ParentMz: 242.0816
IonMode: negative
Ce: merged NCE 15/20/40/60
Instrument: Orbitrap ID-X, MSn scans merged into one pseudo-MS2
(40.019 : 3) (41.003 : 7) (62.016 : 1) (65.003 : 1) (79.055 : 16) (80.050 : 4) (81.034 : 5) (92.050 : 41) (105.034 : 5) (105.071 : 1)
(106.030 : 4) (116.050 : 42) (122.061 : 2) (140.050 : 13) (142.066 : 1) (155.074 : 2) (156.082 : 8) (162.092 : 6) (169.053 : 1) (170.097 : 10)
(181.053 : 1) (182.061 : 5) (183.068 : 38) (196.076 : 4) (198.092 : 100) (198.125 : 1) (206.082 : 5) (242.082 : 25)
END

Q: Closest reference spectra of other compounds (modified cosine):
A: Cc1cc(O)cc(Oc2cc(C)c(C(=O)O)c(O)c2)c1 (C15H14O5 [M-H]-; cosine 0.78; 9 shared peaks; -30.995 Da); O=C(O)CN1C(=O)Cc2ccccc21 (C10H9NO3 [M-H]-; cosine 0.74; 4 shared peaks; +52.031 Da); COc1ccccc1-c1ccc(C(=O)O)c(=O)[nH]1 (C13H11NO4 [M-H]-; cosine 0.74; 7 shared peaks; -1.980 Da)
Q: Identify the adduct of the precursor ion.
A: [M-H]-
Q: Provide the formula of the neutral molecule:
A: C14H13NO3
Q: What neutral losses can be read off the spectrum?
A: CO2 (carbon dioxide) to 198.092
Q: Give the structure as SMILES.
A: c1(C)c(C(=O)O)c(C)cc(=O)n1-c1ccccc1
